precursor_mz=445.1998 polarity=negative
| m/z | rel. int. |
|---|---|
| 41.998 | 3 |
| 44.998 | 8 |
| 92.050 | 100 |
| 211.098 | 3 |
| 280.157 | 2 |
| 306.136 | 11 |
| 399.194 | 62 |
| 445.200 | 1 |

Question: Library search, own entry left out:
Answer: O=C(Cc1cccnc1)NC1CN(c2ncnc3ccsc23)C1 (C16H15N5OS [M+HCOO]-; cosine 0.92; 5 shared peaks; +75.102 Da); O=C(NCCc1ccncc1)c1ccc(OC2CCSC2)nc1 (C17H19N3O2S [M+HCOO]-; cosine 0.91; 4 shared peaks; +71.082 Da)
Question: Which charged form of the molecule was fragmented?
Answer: [M+HCOO]-
Question: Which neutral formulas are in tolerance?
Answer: C23H24N6O (+1.1 ppm), C13H33N6O4PS (-1.4 ppm), C22H29ClN4O (-3.5 ppm); 45 CHNOPSFCl formulas within 5 ppm
Question: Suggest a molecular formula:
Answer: C23H24N6O
Question: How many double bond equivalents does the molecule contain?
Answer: 15
Question: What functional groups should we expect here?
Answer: urea, benzene ring, pyridine, pyrrolidine, pyrimidine
Question: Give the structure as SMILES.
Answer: O=C(Nc1ccccc1)N1CCC(Nc2nc(-c3cccnc3)nc3c2CCC3)C1
Question: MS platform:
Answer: Orbitrap ID-X, MSn scans merged into one pseudo-MS2
Question: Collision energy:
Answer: NCE 15/20/40/60 merged
